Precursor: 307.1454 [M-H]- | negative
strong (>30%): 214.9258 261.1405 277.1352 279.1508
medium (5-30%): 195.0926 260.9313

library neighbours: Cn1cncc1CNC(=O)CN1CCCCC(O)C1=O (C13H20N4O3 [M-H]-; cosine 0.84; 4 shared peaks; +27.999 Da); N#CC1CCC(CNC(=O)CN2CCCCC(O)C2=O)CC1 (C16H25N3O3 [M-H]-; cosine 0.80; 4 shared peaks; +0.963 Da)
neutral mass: 308.1536
candidate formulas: C19H20N2O2 (+0.6 ppm), C12H20N8S (-1.6 ppm), C13H26Cl2N4 (-2.5 ppm), C16H21FN2O3 (-3.1 ppm), C17H25O3P (-4.7 ppm); 14 CHNOPSFCl formulas within 5 ppm
formula: C16H21FN2O3
precursor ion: C16H20FN2O3-
groups: amide, lactam, alcohol, benzene ring, aryl fluoride
smiles: OC1CCCCN(CC(=O)NCc2ccc(C)c(F)c2)C1=O
instrument: Orbitrap ID-X
collision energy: 30% (normalized)
